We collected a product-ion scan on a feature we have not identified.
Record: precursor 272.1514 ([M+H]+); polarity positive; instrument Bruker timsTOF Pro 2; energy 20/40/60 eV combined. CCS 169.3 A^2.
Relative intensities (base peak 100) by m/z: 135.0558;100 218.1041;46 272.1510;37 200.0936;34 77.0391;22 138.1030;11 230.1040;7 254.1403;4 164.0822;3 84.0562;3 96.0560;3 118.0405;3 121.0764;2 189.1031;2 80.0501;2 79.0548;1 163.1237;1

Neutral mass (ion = [M+H]+): 272.1514 - 1.0073 = 271.1441 Da.
The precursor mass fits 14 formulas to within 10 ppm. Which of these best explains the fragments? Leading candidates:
C11H18FN5O2 -1.2 ppm, 50%
C6H19ClFN9 +1.9 ppm, 68%
C14H17N5O +3.0 ppm, 88%
C12H22N3O2P -3.1 ppm, 61%
The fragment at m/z 254.1403 argues against C6H19ClFN9, since only C14H17N5O gives a fit, namely C14H16N5+.
best_formula=C14H17N5O ppm_error=+3.0 rdbe=9
Sub-formulas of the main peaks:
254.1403 C14H16N5+, loss of water (H2O)
230.1040 C11H12N5O+, loss of C3H6
218.1041 C10H12N5O+, loss of C4H6
200.0936 C10H10N5+, loss of C4H8O
164.0822 C8H10N3O+, loss of C6H8N2
138.1030 C7H12N3+, loss of C7H6N2O
135.0558 C7H7N2O+, loss of C7H11N3
Fragments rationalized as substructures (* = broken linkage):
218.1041 *n1nccc1NC(=O)c1cc(C2CC2)[nH]n1
164.0822 *C(=O)Nc1ccnn1CC1CC1
138.1030 *Nc1ccnn1CC1CC1
135.0558 *C(=O)c1cc(C2CC2)[nH]n1
Annotation: O=C(Nc1ccnn1CC1CC1)c1cc(C2CC2)[nH]n1, C14H17N5O
